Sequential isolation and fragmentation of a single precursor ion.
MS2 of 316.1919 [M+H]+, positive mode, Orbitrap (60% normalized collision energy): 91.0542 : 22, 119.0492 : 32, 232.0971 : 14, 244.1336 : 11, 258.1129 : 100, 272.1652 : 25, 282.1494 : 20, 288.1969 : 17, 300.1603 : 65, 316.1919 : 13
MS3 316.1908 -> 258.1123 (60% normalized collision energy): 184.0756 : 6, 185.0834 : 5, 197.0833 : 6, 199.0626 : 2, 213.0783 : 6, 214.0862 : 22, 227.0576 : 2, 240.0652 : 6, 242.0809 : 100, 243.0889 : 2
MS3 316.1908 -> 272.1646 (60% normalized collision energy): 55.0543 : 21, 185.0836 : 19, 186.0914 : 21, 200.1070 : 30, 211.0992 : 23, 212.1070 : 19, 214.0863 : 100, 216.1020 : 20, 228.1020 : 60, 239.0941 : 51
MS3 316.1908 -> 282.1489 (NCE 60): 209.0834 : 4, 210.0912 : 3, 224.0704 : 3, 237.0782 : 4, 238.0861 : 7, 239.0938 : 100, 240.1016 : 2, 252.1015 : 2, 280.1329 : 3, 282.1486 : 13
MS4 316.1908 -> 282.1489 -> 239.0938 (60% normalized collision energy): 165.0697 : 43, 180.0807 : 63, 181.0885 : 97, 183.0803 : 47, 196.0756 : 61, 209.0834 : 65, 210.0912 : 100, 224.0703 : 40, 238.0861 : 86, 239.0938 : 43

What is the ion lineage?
C19H26NO3+ -(C4H10)-> C15H16NO3+
C19H26NO3+ -(C2H4O)-> C17H22NO2+
C19H26NO3+ -(CH6O)-> C18H20NO2+ -(C3H7)-> C15H13NO2+
Formula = C19H25NO3
Smiles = COc1cc2c(cc1OC)C1=CC(=O)C(CC(C)C)CN1CC2
